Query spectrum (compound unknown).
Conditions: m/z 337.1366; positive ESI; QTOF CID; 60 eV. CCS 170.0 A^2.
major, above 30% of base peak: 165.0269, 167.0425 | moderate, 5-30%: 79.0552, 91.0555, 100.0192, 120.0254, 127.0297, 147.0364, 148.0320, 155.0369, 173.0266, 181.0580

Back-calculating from [M+H]+, 337.1366 - 1.0073 yields a neutral mass of 336.1293 Da.
64 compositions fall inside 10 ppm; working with C17H18F2N2O3 (+2.3 ppm; RDBE 9).
Fragment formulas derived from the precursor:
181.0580 C9H7F2N2+, loss of C8H12O3
167.0425 C8H5F2N2+, loss of C9H14O3
165.0269 C8H3F2N2+, loss of C9H16O3
All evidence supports C17H18F2N2O3 with the connectivity N#Cc1cc(F)c(N2CCC(C3CCC(C(=O)O)O3)CC2)c(F)c1.
